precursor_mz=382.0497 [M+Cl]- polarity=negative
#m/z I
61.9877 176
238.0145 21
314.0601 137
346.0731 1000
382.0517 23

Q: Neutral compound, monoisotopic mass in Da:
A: 347.0803
Q: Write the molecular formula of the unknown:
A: C15H16F3NO3S
Q: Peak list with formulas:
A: 346.0731 C15H15F3NO3S-
Q: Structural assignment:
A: O=S(=O)(Cc1ccc(C(F)(F)F)cc1)NC(C)Cc1ccco1
Q: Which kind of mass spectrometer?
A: Orbitrap ID-X
Q: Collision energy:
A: 15% (normalized)
